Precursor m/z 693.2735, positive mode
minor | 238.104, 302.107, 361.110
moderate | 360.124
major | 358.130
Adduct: [2M+Na]+
Formula: C15H21N5O2S
Rdbe: 8
Instrument: Bruker timsTOF Pro 2
Collision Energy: 20 eV
Ccs: 262.0
